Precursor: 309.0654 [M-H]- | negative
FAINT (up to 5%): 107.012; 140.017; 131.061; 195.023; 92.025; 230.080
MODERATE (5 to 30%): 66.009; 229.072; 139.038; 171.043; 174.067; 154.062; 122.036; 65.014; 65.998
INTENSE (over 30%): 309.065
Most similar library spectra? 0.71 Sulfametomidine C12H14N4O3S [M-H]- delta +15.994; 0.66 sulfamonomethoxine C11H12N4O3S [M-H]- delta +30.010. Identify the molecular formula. C12H14N4O4S. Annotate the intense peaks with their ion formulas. 154.062 C6H8N3O2-; 140.017 C6H6NOS-; 139.038 C5H5N3O2-; 122.036 C5H4N3O-; 92.025 C4H2N3-. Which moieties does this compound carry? methoxy; aniline nitrogen; sulfonamide; benzene ring; pyrimidine. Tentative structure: COc1cc(NS(=O)(=O)c2ccc(N)cc2)nc(OC)n1. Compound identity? sulfadimethoxine. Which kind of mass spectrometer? Orbitrap ID-X, MSn scans merged into one pseudo-MS2. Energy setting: NCE 20/40/45/60 merged.
